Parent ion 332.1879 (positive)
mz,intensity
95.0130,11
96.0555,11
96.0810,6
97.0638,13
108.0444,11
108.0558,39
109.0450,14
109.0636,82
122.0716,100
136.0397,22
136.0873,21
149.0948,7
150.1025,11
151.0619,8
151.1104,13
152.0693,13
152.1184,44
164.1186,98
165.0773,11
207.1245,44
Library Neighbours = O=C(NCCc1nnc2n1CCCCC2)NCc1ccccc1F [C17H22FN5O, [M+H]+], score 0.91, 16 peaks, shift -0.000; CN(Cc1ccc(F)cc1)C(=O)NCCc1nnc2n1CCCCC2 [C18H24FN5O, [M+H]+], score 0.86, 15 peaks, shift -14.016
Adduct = [M+H]+
Formula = C17H22FN5O
Fragments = 207.1245 C10H15N4O+, 164.1186 C9H14N3+, 152.1184 C8H14N3+, 122.0716 C6H8N3+, 108.0558 C5H6N3+
Diagnostic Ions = 109.0450 = fluorobenzyl
Smiles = O=C(NCCc1nnc2n1CCCCC2)NCc1ccc(F)cc1
Instrument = Bruker timsTOF Pro 2
Collision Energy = 60 eV
Ccs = 182.1
